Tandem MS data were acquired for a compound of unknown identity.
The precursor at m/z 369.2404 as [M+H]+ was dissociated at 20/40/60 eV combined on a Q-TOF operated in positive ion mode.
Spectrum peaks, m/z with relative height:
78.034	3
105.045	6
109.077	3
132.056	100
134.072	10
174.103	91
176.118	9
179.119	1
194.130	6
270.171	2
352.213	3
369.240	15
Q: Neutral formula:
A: C20H28N6O
Q: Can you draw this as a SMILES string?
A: CCn1cc(C2OCCCC2NCc2cnc3c(cnn3C(C)C)c2)cn1
